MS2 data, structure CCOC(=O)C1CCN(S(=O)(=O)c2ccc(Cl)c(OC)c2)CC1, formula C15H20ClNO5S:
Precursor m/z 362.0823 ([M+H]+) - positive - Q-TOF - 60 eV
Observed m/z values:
1) 204.972 | 4
2) 169.017 | 8
3) 157.006 | 33
4) 141.011 | 52
5) 139.006 | 4
6) 128.071 | 6
7) 125.987 | 85
8) 113.015 | 13
9) 111.000 | 79
10) 107.013 | 22
11) 97.991 | 4
12) 82.065 | 26
13) 79.018 | 11
14) 77.039 | 100
15) 75.023 | 15
CCS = 178.3
